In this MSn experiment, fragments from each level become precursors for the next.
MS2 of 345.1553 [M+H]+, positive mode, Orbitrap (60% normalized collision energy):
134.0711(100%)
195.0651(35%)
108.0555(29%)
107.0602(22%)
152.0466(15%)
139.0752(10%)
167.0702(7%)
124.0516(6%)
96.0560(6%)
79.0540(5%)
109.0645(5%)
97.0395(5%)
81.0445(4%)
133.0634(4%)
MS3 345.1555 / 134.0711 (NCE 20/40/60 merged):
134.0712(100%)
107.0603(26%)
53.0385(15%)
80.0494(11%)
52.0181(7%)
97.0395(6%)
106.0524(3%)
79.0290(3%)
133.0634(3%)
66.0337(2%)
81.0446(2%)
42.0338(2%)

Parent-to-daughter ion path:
C17H21N4O4+, minus C10H13NO4 gives C7H8N3+
FORMULA	C17H20N4O4
SMILES	c1cnc(N2CC(NC(=O)c3cc(OC)c(OC)c(OC)c3)C2)cn1
